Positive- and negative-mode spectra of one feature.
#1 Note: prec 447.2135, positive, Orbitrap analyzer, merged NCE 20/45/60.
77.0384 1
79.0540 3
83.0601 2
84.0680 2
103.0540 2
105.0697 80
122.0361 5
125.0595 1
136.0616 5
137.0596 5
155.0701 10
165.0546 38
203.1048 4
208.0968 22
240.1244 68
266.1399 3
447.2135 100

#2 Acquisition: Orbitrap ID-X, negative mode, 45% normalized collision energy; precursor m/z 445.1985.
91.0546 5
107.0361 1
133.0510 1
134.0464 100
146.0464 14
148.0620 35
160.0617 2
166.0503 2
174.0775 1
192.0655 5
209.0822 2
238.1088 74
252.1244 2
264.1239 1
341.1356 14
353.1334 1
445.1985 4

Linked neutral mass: 446.2062 from 447.2135 as [M+H]+; 446.2058 from 445.1985 as [M-H]-
What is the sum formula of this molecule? C24H26N6O3
Determine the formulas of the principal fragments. from the [M-H]- precursor, 341.1356 C16H17N6O3-, 238.1088 C13H12N5-, 148.0620 C6H6N5-, 146.0464 C6H4N5-, 134.0464 C5H4N5-
Putative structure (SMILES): COc1cc(OC)cc(C(=O)NCCn2ncc3c(NCCc4ccccc4)ncnc32)c1
